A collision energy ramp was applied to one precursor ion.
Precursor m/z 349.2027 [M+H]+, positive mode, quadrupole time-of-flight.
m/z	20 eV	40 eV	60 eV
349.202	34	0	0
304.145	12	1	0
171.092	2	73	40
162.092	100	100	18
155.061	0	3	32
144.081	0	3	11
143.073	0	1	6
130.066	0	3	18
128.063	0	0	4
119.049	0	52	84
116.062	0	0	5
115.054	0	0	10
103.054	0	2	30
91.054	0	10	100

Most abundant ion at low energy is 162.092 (C10H12NO+); at high energy it is 91.054 (C7H7+).
Q: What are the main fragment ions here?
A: 304.145 C19H18N3O+; 171.092 C11H11N2+; 162.092 C10H12NO+; 155.061 C10H7N2+; 144.081 C10H10N+; 130.066 C9H8N+; 119.049 C8H7O+; 115.054 C9H7+
Q: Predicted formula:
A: C21H24N4O
Q: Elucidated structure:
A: CN(C)Cc1ccccc1C(=O)NCc1cccc(-c2cnn(C)c2)c1
